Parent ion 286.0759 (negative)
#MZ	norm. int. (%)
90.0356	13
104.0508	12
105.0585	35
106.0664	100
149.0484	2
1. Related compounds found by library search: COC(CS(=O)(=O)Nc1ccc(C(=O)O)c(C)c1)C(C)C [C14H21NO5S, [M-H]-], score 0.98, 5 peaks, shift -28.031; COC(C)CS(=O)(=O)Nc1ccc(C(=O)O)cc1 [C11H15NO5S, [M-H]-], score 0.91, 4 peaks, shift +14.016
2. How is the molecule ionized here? [M-H]-
3. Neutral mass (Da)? 287.0827
4. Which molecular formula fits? C12H17NO5S
5. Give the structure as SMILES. COC(C)CS(=O)(=O)Nc1ccc(C(=O)O)c(C)c1
6. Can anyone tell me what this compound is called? 4-(2-methoxypropanesulfonamido)-2-methylbenzoic acid
7. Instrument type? Bruker timsTOF Pro 2
8. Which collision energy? 60 eV
9. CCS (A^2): 163.9
